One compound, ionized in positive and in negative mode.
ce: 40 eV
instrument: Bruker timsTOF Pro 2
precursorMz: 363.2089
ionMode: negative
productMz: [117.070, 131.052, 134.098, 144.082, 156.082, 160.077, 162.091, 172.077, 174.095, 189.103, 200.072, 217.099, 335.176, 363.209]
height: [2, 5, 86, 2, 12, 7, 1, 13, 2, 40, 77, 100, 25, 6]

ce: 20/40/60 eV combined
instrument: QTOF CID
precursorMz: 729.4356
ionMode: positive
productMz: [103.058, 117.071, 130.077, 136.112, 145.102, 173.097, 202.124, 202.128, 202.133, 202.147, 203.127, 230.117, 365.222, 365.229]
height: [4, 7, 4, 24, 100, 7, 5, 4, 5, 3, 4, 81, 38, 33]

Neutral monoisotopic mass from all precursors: 364.2162 from 363.2089 as [M-H]-; 364.2142 from 729.4356 as [2M+H]+.
{"formula": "C23H28N2O2", "fragments": "from the [2M+H]+ precursor, 202.147 C13H18N2+; 202.124 C13H16NO+; 173.097 C12H13O+; 145.102 C11H13+; 117.071 C9H9+", "smiles": "Cc1cccc(C2(C(=O)NCC(=O)Nc3c(C)cc(C)cc3C)CCC2)c1", "name": "2-{[1-(3-methylphenyl)cyclobutyl]formamido}-N-(2,4,6-trimethylphenyl)acetamide"}
